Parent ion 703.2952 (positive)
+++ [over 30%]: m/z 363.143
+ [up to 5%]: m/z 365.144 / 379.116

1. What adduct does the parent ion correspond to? [2M+Na]+
2. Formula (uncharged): C18H20N4O3
3. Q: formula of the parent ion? C36H40N8NaO6+
4. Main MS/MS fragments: 363.143 C18H20N4NaO3+
5. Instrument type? Bruker timsTOF Pro 2
6. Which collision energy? 20 eV
7. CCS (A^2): 244.8
